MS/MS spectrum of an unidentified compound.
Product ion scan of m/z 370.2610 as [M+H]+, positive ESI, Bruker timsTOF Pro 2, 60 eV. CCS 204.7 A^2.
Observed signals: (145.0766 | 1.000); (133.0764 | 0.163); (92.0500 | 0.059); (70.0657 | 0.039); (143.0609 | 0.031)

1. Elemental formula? C21H31N5O
2. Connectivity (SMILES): Cc1cccn2c(CN3CCC(NC(=O)NC4CCCCC4)CC3)cnc12
